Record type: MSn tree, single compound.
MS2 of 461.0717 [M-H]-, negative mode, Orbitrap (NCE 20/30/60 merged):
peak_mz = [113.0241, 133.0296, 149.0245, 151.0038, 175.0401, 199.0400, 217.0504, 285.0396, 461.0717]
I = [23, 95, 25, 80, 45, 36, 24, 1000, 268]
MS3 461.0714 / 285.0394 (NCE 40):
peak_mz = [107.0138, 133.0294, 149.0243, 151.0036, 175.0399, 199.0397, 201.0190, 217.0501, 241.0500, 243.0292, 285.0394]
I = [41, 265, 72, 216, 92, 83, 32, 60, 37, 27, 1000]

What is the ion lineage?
C21H17O12-, minus C6H8O6 gives C15H9O6-
formula	C21H18O12
np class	Shikimates and Phenylpropanoids > Flavonoids > Flavones
name	Luteolin 3'-o-glucuronide
smiles	O=C(O)C1OC(Oc2cc(-c3cc(=O)c4c(O)cc(O)cc4o3)ccc2O)C(O)C(O)C1O
reported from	Salvia officinalis, Salvia rosmarinus, Melissa officinalis, Marchantia berteroana
